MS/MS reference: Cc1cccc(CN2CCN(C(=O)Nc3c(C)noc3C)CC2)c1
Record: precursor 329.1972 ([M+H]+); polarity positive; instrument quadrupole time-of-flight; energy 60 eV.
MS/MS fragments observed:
105.071 100
77.040 17
79.055 17
103.055 16
